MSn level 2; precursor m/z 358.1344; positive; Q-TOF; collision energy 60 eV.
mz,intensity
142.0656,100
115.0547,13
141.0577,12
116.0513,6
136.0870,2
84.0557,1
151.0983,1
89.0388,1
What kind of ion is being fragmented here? [M+H]+
Best-fit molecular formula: C17H19N5O2S
Assigned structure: c1cnc2c(CS(=O)(=O)NC3CCCn4nc(C)nc43)cccc2c1
